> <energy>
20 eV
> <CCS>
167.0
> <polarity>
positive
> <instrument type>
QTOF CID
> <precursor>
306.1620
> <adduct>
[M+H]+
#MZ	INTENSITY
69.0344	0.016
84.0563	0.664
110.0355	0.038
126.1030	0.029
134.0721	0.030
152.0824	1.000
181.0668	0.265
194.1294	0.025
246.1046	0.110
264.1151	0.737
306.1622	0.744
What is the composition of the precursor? C16H21FN3O2+. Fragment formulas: 264.1151 C13H15FN3O2+, 246.1046 C13H13FN3O+, 152.0824 C7H10N3O+. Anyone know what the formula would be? C16H20FN3O2. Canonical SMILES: CC(C#N)CNC(=O)C(c1cccc(F)c1)N1CCOCC1.
